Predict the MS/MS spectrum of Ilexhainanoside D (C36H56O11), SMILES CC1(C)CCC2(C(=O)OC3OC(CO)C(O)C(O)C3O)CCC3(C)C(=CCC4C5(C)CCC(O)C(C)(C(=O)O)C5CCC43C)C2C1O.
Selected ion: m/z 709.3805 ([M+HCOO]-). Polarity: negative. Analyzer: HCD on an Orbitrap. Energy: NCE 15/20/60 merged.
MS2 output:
strong (>30%): 663.3749 439.3197 59.0134
